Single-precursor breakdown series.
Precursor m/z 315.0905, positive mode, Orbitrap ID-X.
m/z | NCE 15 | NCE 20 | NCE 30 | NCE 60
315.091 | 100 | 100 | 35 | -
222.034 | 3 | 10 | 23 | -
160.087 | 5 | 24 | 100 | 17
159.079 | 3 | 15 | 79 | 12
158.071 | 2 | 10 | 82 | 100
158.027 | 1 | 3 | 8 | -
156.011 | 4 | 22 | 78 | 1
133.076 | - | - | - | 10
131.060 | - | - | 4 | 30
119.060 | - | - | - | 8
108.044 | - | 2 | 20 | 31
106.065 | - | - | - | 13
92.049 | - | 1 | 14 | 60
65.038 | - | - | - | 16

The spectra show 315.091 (C15H15N4O2S+) as the strongest signal at low energy, with 158.071 (C9H8N3+) taking its place at high energy.
adduct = [M+H]+
fragments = 222.034 C9H8N3O2S+; 160.087 C9H10N3+; 159.079 C9H9N3+; 158.071 C9H8N3+; 156.011 C6H6NO2S+; 92.049 C6H6N+
formula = C15H14N4O2S
class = Organoheterocyclic compounds > Azoles > Pyrazoles
name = sulfaphenazole
smiles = Nc1ccc(S(=O)(=O)Nc2ccnn2-c2ccccc2)cc1
